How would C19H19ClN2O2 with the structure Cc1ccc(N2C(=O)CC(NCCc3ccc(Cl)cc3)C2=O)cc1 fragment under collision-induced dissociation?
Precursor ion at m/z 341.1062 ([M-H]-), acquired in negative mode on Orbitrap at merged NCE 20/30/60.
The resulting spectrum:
s over 30% at m/z 106.0658 [C7H8N-]; 120.0448; 148.0400 [C8H6NO2-].
m 5 to 30% at m/z 341.1042.
